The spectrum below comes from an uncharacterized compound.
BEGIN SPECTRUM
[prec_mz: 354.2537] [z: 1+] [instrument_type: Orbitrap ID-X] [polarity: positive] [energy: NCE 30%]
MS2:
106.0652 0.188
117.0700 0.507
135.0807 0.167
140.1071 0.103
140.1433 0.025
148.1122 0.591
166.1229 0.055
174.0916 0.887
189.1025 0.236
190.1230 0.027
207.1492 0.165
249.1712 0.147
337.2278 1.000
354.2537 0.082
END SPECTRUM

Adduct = [M+H]+
Neutral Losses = H3N (ammonia) to 337.2278
Formula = C22H31N3O
Smiles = CN(C(=O)NCC1(N)C2CC3CC(C2)CC1C3)C1Cc2ccccc2C1
